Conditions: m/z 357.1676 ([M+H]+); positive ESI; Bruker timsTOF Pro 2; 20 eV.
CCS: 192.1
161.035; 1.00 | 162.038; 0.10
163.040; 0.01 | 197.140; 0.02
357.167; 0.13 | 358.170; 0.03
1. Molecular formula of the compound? C17H20N6O3
2. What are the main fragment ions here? 161.035 C8H5N2O2+
3. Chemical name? 5-{4-[3-(dimethylamino)-1,2,4-oxadiazol-5-yl]piperidine-1-carbonyl}-2,3-dihydro-1H-1,3-benzodiazol-2-one
4. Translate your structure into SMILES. CN(C)c1noc(C2CCN(C(=O)c3ccc4[nH]c(=O)[nH]c4c3)CC2)n1
